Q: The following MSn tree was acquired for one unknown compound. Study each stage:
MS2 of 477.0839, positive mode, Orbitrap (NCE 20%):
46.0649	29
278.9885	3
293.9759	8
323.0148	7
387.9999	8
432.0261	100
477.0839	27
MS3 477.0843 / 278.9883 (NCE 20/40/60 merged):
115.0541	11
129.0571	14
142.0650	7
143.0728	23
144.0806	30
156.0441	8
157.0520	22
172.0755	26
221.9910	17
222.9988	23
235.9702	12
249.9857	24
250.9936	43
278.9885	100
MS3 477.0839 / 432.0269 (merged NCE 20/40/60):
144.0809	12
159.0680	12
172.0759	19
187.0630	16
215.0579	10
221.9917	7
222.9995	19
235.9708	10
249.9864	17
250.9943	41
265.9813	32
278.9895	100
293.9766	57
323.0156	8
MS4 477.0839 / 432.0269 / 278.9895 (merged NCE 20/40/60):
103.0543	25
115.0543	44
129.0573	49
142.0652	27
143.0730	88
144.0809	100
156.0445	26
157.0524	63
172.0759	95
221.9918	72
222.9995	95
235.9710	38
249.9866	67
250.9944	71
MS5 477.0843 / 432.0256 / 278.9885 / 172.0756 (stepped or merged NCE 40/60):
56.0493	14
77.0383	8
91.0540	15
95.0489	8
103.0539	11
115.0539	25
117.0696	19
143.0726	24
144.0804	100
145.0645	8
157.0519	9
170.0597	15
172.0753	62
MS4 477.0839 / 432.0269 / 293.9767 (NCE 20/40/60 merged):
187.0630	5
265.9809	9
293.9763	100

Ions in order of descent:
C22H26BrN2O3S+, minus C2H7N gives C20H19BrNO3S+, minus C8H10S gives C12H9BrNO3+
{"adduct": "[M+H]+", "formula": "C22H25BrN2O3S", "class": "Indolecarboxylic acids and derivatives", "name": "Arbidol", "smiles": "CCOC(=O)c1c(CSc2ccccc2)n(C)c2cc(Br)c(O)c(CN(C)C)c12"}
